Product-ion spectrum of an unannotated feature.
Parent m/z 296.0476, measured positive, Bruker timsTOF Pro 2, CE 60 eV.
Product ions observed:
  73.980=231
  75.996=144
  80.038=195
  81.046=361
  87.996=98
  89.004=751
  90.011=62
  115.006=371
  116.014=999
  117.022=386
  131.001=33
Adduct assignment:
[M+H]+
Which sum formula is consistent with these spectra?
C9H14ClN3O4S
Structure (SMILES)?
C(C)(C)N(CC(=O)O)S(=O)(=O)c1c(Cl)cnn1C
Substance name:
2-[N-(propan-2-yl)-4-chloro-1-methyl-1H-pyrazole-5-sulfonamido]acetic acid
